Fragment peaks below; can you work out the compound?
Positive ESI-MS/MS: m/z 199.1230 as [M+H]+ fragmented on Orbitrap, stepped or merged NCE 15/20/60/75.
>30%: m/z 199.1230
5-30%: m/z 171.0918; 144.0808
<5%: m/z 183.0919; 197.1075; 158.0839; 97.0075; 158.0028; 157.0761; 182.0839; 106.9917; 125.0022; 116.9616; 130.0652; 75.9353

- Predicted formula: C13H14N2
- Top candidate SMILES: Nc1c2c(nc3ccccc13)CCCC2
- Which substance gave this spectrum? Tacrine
